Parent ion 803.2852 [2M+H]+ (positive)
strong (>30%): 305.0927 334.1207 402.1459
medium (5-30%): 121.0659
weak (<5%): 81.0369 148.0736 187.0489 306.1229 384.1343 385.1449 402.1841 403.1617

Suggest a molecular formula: C23H19N3O4. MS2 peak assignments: 402.1459 C23H20N3O4+; 305.0927 C18H13N2O3+; 121.0659 C8H9O+. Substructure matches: lactam, phenol, methoxy, benzene ring, furan, pyrazole. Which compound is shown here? 5-[(furan-2-yl)methyl]-3-(2-hydroxyphenyl)-4-(3-methoxyphenyl)-1H,4H,5H,6H-pyrrolo[3,4-c]pyrazol-6-one. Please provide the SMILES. COc1cccc(C2c3c(-c4ccccc4O)n[nH]c3C(=O)N2Cc2ccco2)c1. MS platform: Bruker timsTOF Pro 2. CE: 20/40/60 eV combined. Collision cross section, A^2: 294.9.
